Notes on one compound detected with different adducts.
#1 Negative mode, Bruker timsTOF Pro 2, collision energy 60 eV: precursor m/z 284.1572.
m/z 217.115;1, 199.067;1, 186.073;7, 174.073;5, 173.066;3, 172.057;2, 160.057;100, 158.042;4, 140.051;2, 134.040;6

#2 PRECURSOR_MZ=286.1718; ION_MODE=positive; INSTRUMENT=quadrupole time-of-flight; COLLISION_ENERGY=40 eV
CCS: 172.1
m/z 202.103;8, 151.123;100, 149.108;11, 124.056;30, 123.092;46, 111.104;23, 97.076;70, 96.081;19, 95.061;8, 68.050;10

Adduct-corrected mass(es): 285.1645 from 284.1572 as [M-H]-; 285.1645 from 286.1718 as [M+H]+.
{"formula": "C17H20FN3", "fragments": "from the [M-H]- precursor, 186.073 C12H9FN-, 174.073 C11H9FN-, 160.057 C10H7FN-, 158.042 C10H5FN-, 134.040 C8H5FN-", "smiles": "C1CN(CCCC#N)CCC1c1c[nH]c2cc(F)ccc12"}
